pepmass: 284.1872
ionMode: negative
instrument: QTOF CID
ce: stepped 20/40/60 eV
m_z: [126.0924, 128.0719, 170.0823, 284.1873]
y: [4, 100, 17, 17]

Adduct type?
[M-H]-
Neutral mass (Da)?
285.1940
Possible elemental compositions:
C15H27NO4 (+1.6 ppm), C16H28FNS (+6.4 ppm), C8H24FN7O3 (+7.0 ppm), C15H28ClN3 (-9.5 ppm); 6 CHNOPSFCl formulas within 10 ppm
Determine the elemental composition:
C15H27NO4
What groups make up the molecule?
carboxylic acid, amide, alcohol, piperidine
Output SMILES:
CCCC(O)(CCC)CC(=O)N1CCCCC1C(=O)O
